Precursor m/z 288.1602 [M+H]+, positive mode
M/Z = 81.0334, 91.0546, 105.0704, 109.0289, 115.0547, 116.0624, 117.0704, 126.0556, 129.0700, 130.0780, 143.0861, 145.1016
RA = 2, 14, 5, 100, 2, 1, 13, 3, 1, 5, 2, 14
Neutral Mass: 287.1521
Candidate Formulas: C9H23ClFN5O2 (+1.7 ppm), C17H21NO3 (+2.7 ppm), C7H22FN7O2S (-3.7 ppm), C11H23F2NO5 (-5.2 ppm); 17 CHNOPSFCl formulas within 10 ppm
Formula: C17H21NO3
Fragments: 145.1016 C11H13+, 117.0704 C9H9+, 109.0289 C6H5O2+, 105.0704 C8H9+, 91.0546 C7H7+
Groups: amide, alcohol, benzene ring, furan
Smiles: Cc1ccoc1C(=O)NCC(C)(CO)Cc1ccccc1
Instrument: Bruker timsTOF Pro 2
Collision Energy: 40 eV
Ccs: 164.4
